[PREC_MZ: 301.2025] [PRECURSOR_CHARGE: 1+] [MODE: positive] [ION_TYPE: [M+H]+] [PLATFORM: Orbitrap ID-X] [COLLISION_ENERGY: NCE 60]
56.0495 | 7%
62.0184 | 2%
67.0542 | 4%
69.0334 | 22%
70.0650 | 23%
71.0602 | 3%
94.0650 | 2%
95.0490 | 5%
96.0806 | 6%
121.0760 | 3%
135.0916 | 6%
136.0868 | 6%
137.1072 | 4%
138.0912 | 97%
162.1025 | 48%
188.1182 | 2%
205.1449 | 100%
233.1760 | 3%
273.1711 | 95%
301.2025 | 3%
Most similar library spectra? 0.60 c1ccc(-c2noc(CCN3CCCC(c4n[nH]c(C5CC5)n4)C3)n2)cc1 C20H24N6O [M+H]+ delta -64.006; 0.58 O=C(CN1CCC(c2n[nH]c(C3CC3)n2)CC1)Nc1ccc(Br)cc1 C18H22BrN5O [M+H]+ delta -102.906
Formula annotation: C17H24N4O
Formula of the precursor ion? C17H25N4O+
Major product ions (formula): 273.1711 C15H21N4O+; 205.1449 C11H17N4+; 138.0912 C8H12NO+
What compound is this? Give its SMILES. Cc1nc(C2CCC2)cc(N2CCN(C(=O)C3CC3)CC2)n1
